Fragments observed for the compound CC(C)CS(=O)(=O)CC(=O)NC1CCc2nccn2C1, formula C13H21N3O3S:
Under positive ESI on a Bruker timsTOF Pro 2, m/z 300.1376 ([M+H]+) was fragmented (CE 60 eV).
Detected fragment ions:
(69.045 : 3) | (78.034 : 5) | (81.045 : 17) | (82.053 : 52) | (93.045 : 8) | (94.053 : 8) | (95.061 : 58) | (106.053 : 12) | (107.061 : 6) | (109.077 : 9) | (119.061 : 84) | (121.076 : 100) | (136.088 : 47) | (164.082 : 3)
